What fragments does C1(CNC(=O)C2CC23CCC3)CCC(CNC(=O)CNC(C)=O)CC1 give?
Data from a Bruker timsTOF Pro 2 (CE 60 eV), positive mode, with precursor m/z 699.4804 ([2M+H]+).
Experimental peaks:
350.245 14 C19H32N3O3+
308.235 39 C17H30N3O2+
251.212 100 C15H27N2O+
242.185 61
234.185 28 C15H24NO+
226.153 2
200.177 18 C10H22N3O+
166.086 7 C9H12NO2+
143.155 65 C8H19N2+
138.092 5 C8H12NO+
126.128 32 C8H16N+
109.102 3 C8H13+
109.064 78 C7H9O+
100.041 5 C4H6NO2+
81.070 34 C6H9+
79.054 5 C6H7+
